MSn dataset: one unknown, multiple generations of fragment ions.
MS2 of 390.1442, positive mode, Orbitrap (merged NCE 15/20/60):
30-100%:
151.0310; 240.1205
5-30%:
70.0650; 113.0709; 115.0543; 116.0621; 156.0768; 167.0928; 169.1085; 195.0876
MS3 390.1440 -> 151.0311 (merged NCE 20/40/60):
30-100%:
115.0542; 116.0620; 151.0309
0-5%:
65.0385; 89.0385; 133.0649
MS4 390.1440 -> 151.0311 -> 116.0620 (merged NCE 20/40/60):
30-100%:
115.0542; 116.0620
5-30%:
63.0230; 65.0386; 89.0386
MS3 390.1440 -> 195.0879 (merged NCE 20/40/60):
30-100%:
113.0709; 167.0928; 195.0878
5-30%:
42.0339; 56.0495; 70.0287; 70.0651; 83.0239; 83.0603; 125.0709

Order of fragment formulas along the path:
C17H21ClN7O2+ -(C8H13N7O2)-> C9H8Cl+ -(Cl)-> C9H8+
- Which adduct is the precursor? [M+H]+
- Which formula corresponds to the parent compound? C17H20ClN7O2
- Compound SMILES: O=C(Cn1cnnn1)N1CCN(C(=O)NC2CCc3c(Cl)cccc32)CC1
